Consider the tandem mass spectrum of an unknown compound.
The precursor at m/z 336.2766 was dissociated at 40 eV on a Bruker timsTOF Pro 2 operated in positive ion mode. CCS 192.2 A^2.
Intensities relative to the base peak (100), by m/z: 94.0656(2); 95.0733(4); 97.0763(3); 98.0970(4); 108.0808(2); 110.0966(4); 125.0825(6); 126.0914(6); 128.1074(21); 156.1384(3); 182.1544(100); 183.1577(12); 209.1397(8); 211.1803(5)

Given [M+H]+, one obtains M = 336.2766 - 1.0073 = 335.2693 Da.
6 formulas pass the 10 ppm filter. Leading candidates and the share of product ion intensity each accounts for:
C15H34FN5O2 -1.0 ppm, 17%
C18H33N5O +2.4 ppm, 93%
C16H38N3O2P -2.5 ppm, 24%
Of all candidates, C18H33N5O explains the product ions best (+2.4 ppm, RDBE 5).
How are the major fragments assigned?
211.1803 C12H23N2O+, loss of C6H11N3
182.1544 C11H20NO+, loss of C7H14N4
128.1074 C7H14NO+, loss of C11H20N4
126.0914 C7H12NO+, loss of C11H22N4
125.0825 C5H9N4+, loss of C13H25NO
110.0966 C7H12N+, loss of C11H22N4O
98.0970 C6H12N+, loss of C12H22N4O
Substructures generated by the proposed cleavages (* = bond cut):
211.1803 *CN1CCN(C(=O)C(C)(C)C)CC1(C)C
182.1544 *CCN(CC(*)(C)C)C(=O)C(C)(C)C
Final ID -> CC(C)(C)C(=O)N1CCN(Cc2cn(C(C)(C)C)nn2)C(C)(C)C1 | C18H33N5O
